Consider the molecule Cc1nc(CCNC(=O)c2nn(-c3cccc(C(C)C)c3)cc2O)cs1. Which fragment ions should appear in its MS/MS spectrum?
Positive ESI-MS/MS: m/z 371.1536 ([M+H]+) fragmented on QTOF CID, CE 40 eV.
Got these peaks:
big peaks [above 30% of base peak]: 126.038 [C6H8NS+],229.098 [C13H13N2O2+] | mid-size peaks [5-30%]: 85.011,114.038 [C5H8NS+],143.064 [C6H11N2S+] | small peaks [below 5%]: 128.033
CCS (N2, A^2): 200.7
